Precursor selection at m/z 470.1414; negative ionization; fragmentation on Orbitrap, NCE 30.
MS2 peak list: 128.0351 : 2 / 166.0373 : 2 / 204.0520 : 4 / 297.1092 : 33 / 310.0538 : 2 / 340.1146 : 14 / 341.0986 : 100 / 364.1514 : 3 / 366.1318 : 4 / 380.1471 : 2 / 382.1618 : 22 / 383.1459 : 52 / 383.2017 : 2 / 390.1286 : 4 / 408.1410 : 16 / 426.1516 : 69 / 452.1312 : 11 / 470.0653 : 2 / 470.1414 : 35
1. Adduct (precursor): [M-H]-
2. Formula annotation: C20H21N7O7
3. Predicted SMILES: Nc1nc(=O)c2c([nH]1)NCC1CN(c3ccc(C(=O)NC(CCC(=O)O)C(=O)O)cc3)C(=O)N21
